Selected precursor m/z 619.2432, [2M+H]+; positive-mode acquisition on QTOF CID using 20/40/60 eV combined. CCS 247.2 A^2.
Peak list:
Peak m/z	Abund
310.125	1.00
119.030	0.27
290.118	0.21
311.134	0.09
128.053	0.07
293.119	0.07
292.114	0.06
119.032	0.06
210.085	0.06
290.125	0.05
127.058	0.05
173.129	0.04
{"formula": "C16H17F2NO3", "fragments": "310.125 C16H18F2NO3+, 292.114 C16H16F2NO2+", "smiles": "O=C(O)C1CN(C(=O)C2(C(F)F)CC2)CC1c1ccccc1"}
